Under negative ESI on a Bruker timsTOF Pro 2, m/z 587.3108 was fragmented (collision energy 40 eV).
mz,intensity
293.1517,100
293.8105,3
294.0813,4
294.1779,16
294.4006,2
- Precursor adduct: [2M-H]-
- If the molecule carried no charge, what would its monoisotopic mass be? 294.1580
- Write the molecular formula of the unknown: C15H22N2O4
- Which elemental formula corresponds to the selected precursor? C30H43N4O8-
- For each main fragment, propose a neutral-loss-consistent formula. 293.1517 C15H21N2O4-
